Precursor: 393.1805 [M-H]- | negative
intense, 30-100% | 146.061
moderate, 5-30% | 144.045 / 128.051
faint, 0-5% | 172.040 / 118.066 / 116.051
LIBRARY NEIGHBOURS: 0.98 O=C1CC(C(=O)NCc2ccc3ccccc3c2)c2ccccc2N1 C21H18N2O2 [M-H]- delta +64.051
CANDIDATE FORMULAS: C12H27F4N6O2P (+2.2 ppm), C23H26N2O4 (-3.8 ppm), C18H29ClF6 (+4.0 ppm), C14H30F3N2O5P (+8.5 ppm), C19H24F6N2 (+8.6 ppm); 94 CHNOPSFCl formulas within 10 ppm
FORMULA: C23H26N2O4
FRAGMENTS: 146.061 C9H8NO-, 144.045 C9H6NO-, 128.051 C9H6N-
SMILES: N(Cc1ccc(COC2CCOCC2)cc1)C(=O)C1CC(=O)Nc2ccccc21
INSTRUMENT: Bruker timsTOF Pro 2
COLLISION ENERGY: 40 eV
CCS: 197.0
